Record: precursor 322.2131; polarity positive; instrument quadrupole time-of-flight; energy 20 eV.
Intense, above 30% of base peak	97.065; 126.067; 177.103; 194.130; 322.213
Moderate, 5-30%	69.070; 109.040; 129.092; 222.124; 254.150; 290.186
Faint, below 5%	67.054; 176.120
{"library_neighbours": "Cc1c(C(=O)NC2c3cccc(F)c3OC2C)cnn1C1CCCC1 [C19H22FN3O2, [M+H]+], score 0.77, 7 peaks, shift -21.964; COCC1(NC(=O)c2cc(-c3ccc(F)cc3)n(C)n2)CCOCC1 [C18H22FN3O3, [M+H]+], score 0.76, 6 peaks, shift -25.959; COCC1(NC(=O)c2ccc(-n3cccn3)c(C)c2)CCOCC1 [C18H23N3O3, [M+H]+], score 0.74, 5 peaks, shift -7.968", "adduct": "[M+H]+", "formula": "C17H27N3O3", "smiles": "c1c(C(=O)NC2(COC)CCOCC2)nn(C(C)C2CC2)c1C"}
